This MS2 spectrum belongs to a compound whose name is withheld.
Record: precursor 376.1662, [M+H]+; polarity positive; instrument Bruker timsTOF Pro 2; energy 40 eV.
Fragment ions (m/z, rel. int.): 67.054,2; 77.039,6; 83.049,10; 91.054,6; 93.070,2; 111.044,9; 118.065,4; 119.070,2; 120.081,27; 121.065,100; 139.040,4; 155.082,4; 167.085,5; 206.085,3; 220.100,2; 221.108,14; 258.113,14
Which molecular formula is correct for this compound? C22H21N3O3. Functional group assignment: carboxylic acid, amide, benzene ring, imidazole. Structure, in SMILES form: O=C(O)C12CC(C(=O)NCc3cccc(Cn4cnc5ccccc54)c3)(C1)C2.
